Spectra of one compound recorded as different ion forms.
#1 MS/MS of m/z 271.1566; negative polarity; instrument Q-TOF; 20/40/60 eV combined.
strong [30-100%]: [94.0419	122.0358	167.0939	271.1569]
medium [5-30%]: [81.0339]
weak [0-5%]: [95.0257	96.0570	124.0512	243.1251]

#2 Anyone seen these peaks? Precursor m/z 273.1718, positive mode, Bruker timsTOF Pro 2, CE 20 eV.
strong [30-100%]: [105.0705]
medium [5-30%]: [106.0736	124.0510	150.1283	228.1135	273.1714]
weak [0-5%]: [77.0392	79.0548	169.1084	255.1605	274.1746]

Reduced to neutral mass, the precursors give 272.1639 from 271.1566 as [M-H]-; 272.1645 from 273.1718 as [M+H]+.
FORMULA	C15H20N4O
FRAGMENTS	from the [M+H]+ precursor, 228.1135 C13H14N3O+; 150.1283 C10H16N+; 124.0510 C5H6N3O+; 105.0705 C8H9+
SMILES	CCN(Cc1ccccc1C)C(=O)CCc1nnc[nH]1
